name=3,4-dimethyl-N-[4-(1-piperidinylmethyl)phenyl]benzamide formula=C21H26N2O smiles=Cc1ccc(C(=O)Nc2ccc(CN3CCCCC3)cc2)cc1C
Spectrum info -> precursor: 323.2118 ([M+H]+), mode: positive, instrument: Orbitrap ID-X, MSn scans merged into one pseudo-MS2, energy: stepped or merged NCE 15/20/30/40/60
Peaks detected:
{"productMz": [51.023, 53.039, 77.039, 79.054, 95.049, 103.054, 105.070, 123.080, 133.065, 133.076, 238.123, 323.212], "height": [4, 2, 10, 16, 12, 9, 39, 8, 100, 13, 45, 7], "assignment": ["C4H3+", "C4H5+", "C6H5+", "C6H7+", "", "C8H7+", "C8H9+", "", "C9H9O+", "C8H9N2+", "C16H16NO+", "C21H27N2O+"]}
